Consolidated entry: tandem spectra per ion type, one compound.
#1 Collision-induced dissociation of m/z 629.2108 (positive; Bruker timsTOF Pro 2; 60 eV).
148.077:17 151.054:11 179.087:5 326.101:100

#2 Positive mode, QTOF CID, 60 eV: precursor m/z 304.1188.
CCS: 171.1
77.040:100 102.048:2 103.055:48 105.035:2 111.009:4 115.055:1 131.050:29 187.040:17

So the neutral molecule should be 303.1108 from 629.2108 as [2M+Na]+, 303.1115 from 304.1188 as [M+H]+.
1. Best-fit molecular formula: C16H17NO5
2. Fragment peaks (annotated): from the [M+H]+ precursor, 187.040 C11H7O3+, 131.050 C9H7O+, 111.009 C5H3O3+, 77.040 C6H5+
3. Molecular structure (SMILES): O=C(c1ccc(Oc2ccccc2)o1)N1CC(O)CC1CO
